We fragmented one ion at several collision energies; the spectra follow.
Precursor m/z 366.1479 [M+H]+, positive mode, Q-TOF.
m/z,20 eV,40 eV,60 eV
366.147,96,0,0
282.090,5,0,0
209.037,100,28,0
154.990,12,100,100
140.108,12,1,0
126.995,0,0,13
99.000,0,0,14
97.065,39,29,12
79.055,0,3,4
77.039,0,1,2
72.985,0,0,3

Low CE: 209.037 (C11H10ClO2+) most intense. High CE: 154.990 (C7H4ClO2+) most intense.
1. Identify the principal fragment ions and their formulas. 209.037 C11H10ClO2+, 154.990 C7H4ClO2+, 140.108 C8H14NO+, 126.995 C6H4ClO+, 99.000 C5H4Cl+, 97.065 C6H9O+
2. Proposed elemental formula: C19H24ClNO4
3. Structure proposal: O=C(c1ccc(OC2CCC2)cc1Cl)N1CCOC2(CCCOC2)C1
